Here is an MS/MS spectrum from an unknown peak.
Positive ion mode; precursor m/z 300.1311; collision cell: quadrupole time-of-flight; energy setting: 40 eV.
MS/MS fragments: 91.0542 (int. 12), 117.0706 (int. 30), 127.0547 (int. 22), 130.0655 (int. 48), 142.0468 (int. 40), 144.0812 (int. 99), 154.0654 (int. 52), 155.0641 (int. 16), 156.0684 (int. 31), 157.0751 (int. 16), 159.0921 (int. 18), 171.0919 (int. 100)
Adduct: [M+H]+
Formula: C17H15F2N3
Smiles: Cc1cccc(-c2[nH]ncc2CNc2ccc(F)cc2F)c1
